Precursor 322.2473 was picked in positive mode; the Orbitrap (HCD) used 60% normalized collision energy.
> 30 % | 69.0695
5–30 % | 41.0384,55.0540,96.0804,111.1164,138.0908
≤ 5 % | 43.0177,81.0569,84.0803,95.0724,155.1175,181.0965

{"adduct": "[M+H]+", "neutral_mass": "321.2416", "precursor_ion": "C18H32N3O2+", "fragments": "96.0804 C6H10N+, 69.0695 C5H9+, 55.0540 C4H7+", "formula": "C18H31N3O2", "rdbe": "5", "groups": "urea", "smiles": "Cc1noc(C)c1C(C)CNC(=O)N(C)C1CCC(C)(C)CC1"}
